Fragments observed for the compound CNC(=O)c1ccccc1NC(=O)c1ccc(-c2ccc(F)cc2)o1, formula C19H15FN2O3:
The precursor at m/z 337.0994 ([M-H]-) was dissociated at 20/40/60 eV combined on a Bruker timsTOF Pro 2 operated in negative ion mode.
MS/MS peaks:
m/z	relative abundance
118.030	110
161.041	131
175.051	1000
319.090	90
337.100	385
Collision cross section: 179.8
